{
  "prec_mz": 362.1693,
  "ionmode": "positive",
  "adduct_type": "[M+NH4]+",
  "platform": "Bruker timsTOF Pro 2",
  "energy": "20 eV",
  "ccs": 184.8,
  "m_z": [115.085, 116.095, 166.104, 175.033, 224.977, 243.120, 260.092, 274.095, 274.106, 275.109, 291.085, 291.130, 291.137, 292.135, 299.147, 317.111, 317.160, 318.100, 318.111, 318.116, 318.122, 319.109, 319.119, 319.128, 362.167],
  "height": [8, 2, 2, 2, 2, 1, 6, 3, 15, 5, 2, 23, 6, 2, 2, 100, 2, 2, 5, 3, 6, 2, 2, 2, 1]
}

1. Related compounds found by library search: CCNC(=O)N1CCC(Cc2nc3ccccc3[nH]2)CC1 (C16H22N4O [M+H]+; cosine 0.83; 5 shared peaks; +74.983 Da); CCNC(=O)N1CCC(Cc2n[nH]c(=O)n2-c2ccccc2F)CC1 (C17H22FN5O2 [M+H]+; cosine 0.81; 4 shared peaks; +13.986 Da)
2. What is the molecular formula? C16H19F3N2O3
3. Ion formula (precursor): C16H23F3N3O3+
4. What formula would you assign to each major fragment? 317.111 C14H16F3N2O3+; 274.106 C13H15F3NO2+; 260.092 C12H13F3NO2+
5. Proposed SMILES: CC1CCC(C(N)=O)CN1C(=O)Cc1ccc(OC(F)(F)F)cc1
